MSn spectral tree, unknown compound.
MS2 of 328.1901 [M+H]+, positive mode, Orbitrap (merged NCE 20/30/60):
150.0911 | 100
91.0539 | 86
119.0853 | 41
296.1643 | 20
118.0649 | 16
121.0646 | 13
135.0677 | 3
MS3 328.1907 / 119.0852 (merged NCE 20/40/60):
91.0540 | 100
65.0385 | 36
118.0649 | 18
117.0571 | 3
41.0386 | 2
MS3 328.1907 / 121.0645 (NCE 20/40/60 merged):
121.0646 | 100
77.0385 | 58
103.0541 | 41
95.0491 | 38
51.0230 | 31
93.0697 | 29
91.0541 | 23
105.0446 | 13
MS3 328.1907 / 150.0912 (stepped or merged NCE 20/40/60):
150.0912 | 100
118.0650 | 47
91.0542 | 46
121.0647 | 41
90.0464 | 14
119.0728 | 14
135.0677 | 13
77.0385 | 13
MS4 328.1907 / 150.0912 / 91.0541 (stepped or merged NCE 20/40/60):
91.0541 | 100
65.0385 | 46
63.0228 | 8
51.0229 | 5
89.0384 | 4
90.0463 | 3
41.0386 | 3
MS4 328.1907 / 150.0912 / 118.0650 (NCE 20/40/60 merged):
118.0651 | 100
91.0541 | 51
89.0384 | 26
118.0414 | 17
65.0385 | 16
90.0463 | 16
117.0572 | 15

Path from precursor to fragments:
C20H26NO3+, minus C11H15NO3 gives C9H11+
C20H26NO3+, minus C12H17NO2 gives C8H9O+
C20H26NO3+, minus C11H14O2 gives C9H12NO+, minus C2H5NO gives C7H7+
C20H26NO3+, minus C11H14O2 gives C9H12NO+, minus CH4O gives C8H8N+
{"formula": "C20H25NO3", "smiles": "CCC(C(=O)NCC(OC)c1ccccc1OC)c1ccccc1"}
